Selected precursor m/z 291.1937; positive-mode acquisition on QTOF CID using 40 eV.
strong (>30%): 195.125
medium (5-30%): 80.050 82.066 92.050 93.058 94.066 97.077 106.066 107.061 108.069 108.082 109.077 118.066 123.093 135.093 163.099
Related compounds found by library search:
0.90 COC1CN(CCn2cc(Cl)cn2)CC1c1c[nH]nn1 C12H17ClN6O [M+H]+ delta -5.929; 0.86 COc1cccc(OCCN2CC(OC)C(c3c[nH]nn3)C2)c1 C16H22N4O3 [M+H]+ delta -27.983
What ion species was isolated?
[M+H]+
Formula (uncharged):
C14H22N6O
What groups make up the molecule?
methoxy, tertiary amine, pyrrolidine, pyrazole
Report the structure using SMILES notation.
C1(c2c[nH]nn2)CN(CCn2nc(C)cc2C)CC1OC
